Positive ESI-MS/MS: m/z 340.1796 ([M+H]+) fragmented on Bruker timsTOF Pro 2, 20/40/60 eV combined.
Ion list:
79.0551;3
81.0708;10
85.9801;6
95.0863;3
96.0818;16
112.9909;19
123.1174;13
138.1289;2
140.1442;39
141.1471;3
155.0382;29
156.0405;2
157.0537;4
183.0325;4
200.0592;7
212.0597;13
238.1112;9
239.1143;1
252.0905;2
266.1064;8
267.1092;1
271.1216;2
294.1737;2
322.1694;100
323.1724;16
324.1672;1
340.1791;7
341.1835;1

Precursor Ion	C17H27ClN3O2+
Neutral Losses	H2O (water) to 322.1694
Formula	C17H26ClN3O2
Groups	amide; alcohol; pyrrolidine; pyrimidine; aryl chloride
Smiles	Clc1cnc(C(C)C)nc1C(=O)N1CCCC1(CO)CC(C)C
